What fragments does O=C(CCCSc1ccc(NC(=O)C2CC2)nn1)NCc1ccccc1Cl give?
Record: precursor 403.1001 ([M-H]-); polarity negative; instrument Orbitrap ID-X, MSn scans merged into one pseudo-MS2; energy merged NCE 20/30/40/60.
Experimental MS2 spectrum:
m/z = 41.9984, 50.0035, 57.9756, 65.0144, 84.0455, 92.0255, 94.0411, 96.9989, 109.0408, 116.0176, 126.0131, 141.0128, 162.0673, 167.0283, 194.0390, 403.0988
Relative intensity = 0.07, 0.04, 0.07, 0.03, 0.10, 0.10, 0.11, 0.03, 0.07, 0.18, 0.24, 0.04, 0.13, 0.10, 1.00, 0.08
label = CNO-, C3N-, -, -, C4H6NO-, C4H2N3-, C4H4N3-, C4H3NS-, -, C4H6NOS-, C4H4N3S-, -, C8H8N3O-, C7H7N2OS-, C8H8N3OS-, C19H20ClN4O2S-
